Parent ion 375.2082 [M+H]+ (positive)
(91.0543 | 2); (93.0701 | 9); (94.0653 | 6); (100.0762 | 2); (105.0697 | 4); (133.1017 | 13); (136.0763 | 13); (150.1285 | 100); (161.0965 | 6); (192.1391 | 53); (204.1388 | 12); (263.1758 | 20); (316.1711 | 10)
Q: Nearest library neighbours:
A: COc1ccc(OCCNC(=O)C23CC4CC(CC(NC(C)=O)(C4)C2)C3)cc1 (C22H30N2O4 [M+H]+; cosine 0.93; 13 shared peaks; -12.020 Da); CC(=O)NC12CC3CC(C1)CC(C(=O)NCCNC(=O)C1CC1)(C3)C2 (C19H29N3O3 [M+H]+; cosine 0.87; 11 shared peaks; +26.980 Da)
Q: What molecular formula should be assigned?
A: C21H27FN2O3
Q: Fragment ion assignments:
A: 316.1711 C19H23FNO2+, 263.1758 C15H23N2O2+, 204.1388 C13H18NO+, 133.1017 C10H13+, 93.0701 C7H9+
Q: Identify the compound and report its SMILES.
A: CC(=O)NC12CC3CC(C1)CC(C(=O)NCCOc1ccccc1F)(C3)C2
Q: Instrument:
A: Bruker timsTOF Pro 2
Q: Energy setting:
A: 40 eV
Q: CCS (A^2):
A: 193.4
